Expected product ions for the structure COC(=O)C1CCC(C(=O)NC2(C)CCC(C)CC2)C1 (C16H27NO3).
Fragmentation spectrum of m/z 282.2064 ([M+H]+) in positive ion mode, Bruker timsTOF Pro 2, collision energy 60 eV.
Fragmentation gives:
95.050 <100%> C6H7O+,
112.076 <95%> C6H10NO+,
67.055 <58%> C5H7+,
69.071 <34%> C5H9+,
94.066 <34%> C6H8N+,
140.072 <17%> C7H10NO2+,
127.076 <12%> C7H11O2+,
77.039 <7%> C6H5+
CCS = 169.7
